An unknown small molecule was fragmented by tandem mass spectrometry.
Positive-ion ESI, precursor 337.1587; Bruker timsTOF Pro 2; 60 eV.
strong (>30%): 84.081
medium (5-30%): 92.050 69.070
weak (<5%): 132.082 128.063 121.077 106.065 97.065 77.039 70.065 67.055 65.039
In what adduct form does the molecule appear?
[M+H]+
What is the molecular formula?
C17H24N2O3S
Propose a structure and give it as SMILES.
O=C(Nc1cccc(S(=O)(=O)N2CCCCC2)c1)C1CCCC1
